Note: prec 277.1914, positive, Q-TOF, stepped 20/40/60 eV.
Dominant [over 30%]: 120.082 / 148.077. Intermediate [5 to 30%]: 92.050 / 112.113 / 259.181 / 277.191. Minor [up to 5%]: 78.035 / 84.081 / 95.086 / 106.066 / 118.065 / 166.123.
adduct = [M+H]+
neutral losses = H2O (water) to 259.181
formula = C16H24N2O2
smiles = C(CC(=O)N1CCCC1C(C)(C)O)Cc1ccccn1
name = 1-[2-(2-hydroxypropan-2-yl)pyrrolidin-1-yl]-4-(pyridin-2-yl)butan-1-one
